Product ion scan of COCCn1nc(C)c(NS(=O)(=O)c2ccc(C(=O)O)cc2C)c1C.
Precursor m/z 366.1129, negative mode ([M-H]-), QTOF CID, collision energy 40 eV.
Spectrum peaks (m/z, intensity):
strong (>30%): 90.048 154.010 155.017
medium (5-30%): 91.056 134.037
weak (<5%): 63.963 168.114 232.076 290.098
Collision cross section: 179.4
